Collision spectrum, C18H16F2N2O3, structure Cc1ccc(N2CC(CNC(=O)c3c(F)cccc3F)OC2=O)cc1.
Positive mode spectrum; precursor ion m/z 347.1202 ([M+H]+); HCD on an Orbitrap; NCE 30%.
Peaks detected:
120.0803: 162
131.0725: 45
141.0142: 999
146.0960: 916
158.0407: 70
190.0860: 23
196.0565: 123
208.0966: 43
